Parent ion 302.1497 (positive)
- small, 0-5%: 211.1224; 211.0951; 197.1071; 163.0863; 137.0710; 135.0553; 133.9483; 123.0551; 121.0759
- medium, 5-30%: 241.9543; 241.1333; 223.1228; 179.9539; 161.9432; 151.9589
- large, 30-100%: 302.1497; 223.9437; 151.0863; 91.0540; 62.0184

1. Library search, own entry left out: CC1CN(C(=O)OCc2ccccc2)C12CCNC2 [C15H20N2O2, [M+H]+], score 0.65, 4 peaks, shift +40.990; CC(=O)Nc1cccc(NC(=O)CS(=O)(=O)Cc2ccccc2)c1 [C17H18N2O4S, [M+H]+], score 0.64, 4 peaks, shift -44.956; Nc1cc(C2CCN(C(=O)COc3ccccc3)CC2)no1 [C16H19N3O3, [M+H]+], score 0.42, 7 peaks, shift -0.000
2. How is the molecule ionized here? [M+H]+
3. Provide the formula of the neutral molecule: C16H19N3O3
4. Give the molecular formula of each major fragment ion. 151.0863 C8H11N2O+, 135.0553 C7H7N2O+, 123.0551 C6H7N2O+, 91.0540 C7H7+
5. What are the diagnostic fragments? 91.0540 = benzyl/tropylium
6. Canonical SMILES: Cn1cc(C2CCOC2C(=O)NOCc2ccccc2)cn1
7. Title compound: rac-(2R,3R)-N-(benzyloxy)-3-(1-methyl-1H-pyrazol-4-yl)oxolane-2-carboxamide
8. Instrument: Orbitrap ID-X
9. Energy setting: 20% (normalized)
